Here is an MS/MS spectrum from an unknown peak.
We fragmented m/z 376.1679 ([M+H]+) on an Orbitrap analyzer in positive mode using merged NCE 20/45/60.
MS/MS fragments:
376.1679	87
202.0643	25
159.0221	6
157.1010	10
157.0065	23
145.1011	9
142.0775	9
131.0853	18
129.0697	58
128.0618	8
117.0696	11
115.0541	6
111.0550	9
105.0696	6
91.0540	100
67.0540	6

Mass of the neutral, [M+H]+ basis: 376.1679 - 1.0073 = 375.1606 Da
A 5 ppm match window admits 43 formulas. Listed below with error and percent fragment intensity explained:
C13H26N7O2PS 0.0 ppm, 100%
C14H26ClN7OS -0.5 ppm, 100%
C12H22FN9O2S +1.3 ppm, 100%
C19H25N3O3S -2.8 ppm, 100%
Result: C19H25N3O3S (-2.8 ppm, RDBE 9). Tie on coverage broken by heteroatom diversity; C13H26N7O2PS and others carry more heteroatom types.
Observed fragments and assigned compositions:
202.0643 C7H12N3O2S+, loss of C12H14O
157.0065 C5H5N2O2S+, loss of C14H21NO
131.0853 C10H11+, loss of C9H15N3O3S
129.0697 C10H9+, loss of C9H17N3O3S
91.0540 C7H7+, loss of C12H19N3O3S
Fragment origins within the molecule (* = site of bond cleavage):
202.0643 *Nc1ccc(S(=O)(=O)N(C)C)cn1
157.0065 *Nc1ccc(S(*)(=O)=O)cn1
We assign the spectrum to N,N-dimethyl-6-{[(4-phenyloxan-4-yl)methyl]amino}pyridine-3-sulfonamide, formula C19H25N3O3S, SMILES CN(C)S(=O)(=O)c1ccc(NCC2(c3ccccc3)CCOCC2)nc1.
